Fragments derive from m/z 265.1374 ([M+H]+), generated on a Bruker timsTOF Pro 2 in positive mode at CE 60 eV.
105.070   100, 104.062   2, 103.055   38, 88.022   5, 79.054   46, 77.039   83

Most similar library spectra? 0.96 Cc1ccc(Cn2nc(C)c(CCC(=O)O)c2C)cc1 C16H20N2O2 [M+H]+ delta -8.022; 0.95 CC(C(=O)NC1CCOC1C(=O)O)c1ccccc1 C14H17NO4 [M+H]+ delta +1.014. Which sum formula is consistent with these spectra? C14H20N2OS. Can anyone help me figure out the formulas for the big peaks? 105.070 C8H9+, 103.055 C8H7+, 88.022 C3H6NS+, 79.054 C6H7+, 77.039 C6H5+. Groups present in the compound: amide; secondary amine; thioether; benzene ring. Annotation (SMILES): CCN(Cc1ccccc1C)C(=O)C1CSCN1.
